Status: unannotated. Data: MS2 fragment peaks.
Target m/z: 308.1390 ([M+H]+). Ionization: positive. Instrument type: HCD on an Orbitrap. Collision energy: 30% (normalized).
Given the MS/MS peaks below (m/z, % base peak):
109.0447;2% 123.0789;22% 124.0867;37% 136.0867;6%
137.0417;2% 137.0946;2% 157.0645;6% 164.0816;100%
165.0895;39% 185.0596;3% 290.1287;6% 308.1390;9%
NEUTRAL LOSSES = H2O (water) to 290.1287
FORMULA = C18H17N3O2
NAME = N-(4,6-dimethyl-2-pyrimidinyl)-2-(2-naphthyloxy)acetamide
SMILES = Cc1cc(C)nc(NC(=O)COc2ccc3ccccc3c2)n1
